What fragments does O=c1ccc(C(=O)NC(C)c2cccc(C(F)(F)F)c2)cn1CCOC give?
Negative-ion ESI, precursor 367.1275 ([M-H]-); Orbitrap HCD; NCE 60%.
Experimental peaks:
Major [above 30% of base peak] | 92.051 [C6H6N-], 94.030 [C5H4NO-], 120.046 [C7H6NO-], 145.027 [C7H4F3-]
Moderate [5-30%] | 41.998 [CNO-], 93.035 [C6H5O-], 199.026 [C9H4F3NO-]
Minor [below 5%] | 40.019 [C2H2N-], 41.003 [C2HO-], 44.998, 51.024, 80.051 [C5H6N-], 189.017
